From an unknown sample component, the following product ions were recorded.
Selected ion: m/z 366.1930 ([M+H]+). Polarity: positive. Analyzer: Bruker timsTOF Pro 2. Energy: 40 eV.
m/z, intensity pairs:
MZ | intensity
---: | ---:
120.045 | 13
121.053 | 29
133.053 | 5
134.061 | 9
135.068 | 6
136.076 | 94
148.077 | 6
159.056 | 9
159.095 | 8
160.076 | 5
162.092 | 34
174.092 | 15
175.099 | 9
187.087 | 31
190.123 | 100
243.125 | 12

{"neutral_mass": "365.1852", "precursor_ion": "C20H24N5O2+", "fragments": "243.125 C13H15N4O+; 190.123 C12H16NO+; 187.087 C11H11N2O+; 175.099 C9H11N4+; 174.092 C11H12NO+; 162.092 C10H12NO+; 136.076 C8H10NO+; 120.045 C7H6NO+", "formula": "C20H23N5O2", "rdbe": "12", "groups": "methoxy, aniline nitrogen, benzene ring, pyridine, piperidine", "name": "N-[1-(2-methoxyphenyl)piperidin-4-yl]-3-(3-methyl-1,2,4-oxadiazol-5-yl)pyridin-2-amine", "smiles": "COc1ccccc1N1CCC(Nc2ncccc2-c2nc(C)no2)CC1"}
